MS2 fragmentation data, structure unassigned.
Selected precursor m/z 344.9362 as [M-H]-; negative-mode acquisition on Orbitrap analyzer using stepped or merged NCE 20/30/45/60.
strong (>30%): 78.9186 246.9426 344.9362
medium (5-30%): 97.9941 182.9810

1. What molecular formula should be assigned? C11H11BrN2O2S2
2. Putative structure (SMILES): Cc1cc(S(=O)(=O)Nc2nccs2)c(C)cc1Br
